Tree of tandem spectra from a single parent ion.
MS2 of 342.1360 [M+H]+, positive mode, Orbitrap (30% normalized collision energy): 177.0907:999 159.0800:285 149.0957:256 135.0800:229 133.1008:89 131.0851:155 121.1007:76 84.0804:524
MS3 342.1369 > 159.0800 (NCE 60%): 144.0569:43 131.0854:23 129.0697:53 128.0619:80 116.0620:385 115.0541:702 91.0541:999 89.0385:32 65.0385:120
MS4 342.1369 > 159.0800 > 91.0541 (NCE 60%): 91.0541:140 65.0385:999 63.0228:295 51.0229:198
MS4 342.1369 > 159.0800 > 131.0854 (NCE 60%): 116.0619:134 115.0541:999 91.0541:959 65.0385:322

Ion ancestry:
C16H24NO5S+ -(C5H13NO4S)-> C11H11O+ -(CO)-> C10H11+
FORMULA: C16H23NO5S
SMILES: c1c(C)c(CC(=O)O)c(C)c(S(=O)(=O)N(C)C2CCOC2)c1C
NAME: 2-{2,4,6-trimethyl-3-[methyl(oxolan-3-yl)sulfamoyl]phenyl}acetic acid
